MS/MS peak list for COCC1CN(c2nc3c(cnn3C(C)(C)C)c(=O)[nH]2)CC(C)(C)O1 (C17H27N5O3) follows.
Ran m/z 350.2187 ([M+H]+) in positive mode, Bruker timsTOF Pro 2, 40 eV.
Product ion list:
262.1306; 1000 C12H16N5O2+
294.1569; 712 C13H20N5O3+
164.0575; 356 C6H6N5O+
190.0732; 317 C8H8N5O+
276.1464; 257 C13H18N5O2+
218.1047; 204 C10H12N5O+
244.1204; 171 C12H14N5O+
222.0994; 124 C9H12N5O2+
135.0309; 114 C5H3N4O+
189.0752; 106 C9H9N4O+
206.1046; 99 C9H12N5O+
176.0577; 82 C7H6N5O+
122.0354; 81
148.0514; 71
188.0580; 69 C8H6N5O+
208.0837; 60 C8H10N5O2+
206.0681; 41 C8H8N5O2+
162.0673; 39 C8H8N3O+
202.0735; 37 C9H8N5O+
71.0502; 28 C4H7O+
Collision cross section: 187.2
